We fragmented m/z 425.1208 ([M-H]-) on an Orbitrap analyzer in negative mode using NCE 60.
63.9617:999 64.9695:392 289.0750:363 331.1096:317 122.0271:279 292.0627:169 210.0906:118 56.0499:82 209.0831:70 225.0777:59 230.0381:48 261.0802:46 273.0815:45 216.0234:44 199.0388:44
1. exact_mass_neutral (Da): 426.1283
2. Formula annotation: C19H26N2O5S2
3. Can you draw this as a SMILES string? COc1ccc(-c2ccc(S(=O)(=O)NC(C)C)cc2)c(S(=O)(=O)NC(C)C)c1
